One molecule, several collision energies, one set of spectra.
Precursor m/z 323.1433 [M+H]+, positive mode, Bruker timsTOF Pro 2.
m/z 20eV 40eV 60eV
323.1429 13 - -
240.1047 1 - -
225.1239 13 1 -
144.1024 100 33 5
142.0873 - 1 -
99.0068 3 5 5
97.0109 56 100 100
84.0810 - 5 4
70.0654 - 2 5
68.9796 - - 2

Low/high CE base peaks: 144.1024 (C7H14NO2+) / 97.0109 (C5H5S+).
1. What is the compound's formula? C16H22N2O3S
2. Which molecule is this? 1-[2-(3-methyl-1,2-oxazol-5-yl)pyrrolidin-1-yl]-3-[(thiophen-2-yl)methoxy]propan-2-ol
3. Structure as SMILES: N1(CC(O)COCc2cccs2)CCCC1c1cc(C)no1
